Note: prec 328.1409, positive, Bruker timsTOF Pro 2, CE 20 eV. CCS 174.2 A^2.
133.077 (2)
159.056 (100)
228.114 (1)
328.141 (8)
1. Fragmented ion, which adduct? [M+H]+
2. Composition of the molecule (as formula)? C16H17N5O3
3. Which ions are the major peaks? 159.056 C9H7N2O+
4. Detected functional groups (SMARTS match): amide, pyridine, pyrazole
5. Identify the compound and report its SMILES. Cc1ccn2ncc(C(=O)NC3COCC3Oc3cn[nH]c3)c2c1
